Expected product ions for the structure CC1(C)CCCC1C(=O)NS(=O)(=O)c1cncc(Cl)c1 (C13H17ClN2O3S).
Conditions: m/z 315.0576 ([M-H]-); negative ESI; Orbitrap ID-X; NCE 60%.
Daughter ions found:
41.998 19 (CNO-) | 92.014 17 | 111.995 34 (C5H3ClN-) | 127.006 8 | 127.990 100 | 140.108 21 (C8H14NO-) | 175.957 18 (C5H3ClNO2S-) | 190.968 4 (C5H4ClN2O2S-)
